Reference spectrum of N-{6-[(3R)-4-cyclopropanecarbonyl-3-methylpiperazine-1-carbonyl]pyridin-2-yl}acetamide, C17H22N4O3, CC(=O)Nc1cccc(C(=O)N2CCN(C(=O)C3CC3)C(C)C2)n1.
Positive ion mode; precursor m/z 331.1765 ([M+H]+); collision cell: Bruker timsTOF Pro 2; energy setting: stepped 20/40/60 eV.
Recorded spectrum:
[331.177, 516]; [289.166, 264]; [263.151, 999]; [245.140, 124]; [221.140, 125]; [206.093, 327]; [164.082, 212]; [93.045, 617]
CCS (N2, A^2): 173.2
